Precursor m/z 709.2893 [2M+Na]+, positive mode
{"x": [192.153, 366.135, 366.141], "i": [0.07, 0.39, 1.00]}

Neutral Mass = 343.1508
Formula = C16H20F3N3O2
Groups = amide; lactam; secondary amine; benzene ring; trifluoromethyl
Smiles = CN1CC(NC(=O)CNC(c2ccccc2)C(F)(F)F)CCC1=O
Instrument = Bruker timsTOF Pro 2
Collision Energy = 60 eV
Ccs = 258.7
